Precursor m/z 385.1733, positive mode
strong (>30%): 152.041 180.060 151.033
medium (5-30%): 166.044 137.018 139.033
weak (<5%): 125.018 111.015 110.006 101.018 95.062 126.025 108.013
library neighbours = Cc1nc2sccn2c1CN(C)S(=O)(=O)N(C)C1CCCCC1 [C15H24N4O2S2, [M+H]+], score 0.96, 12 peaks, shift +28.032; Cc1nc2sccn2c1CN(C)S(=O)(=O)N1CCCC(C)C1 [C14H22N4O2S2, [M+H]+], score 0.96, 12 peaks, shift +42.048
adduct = [M+H]+
formula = C17H28N4O2S2
fragments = 180.060 C8H10N3S+; 166.044 C7H8N3S+; 152.041 C7H8N2S+; 151.033 C7H7N2S+; 137.018 C6H5N2S+
groups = sulfonamide; piperidine; imidazole; thiazole
smiles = Cc1nc2sccn2c1CN(C)S(=O)(=O)N1CCC(C(C)(C)C)CC1
instrument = Bruker timsTOF Pro 2
collision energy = 60 eV
ccs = 194.9
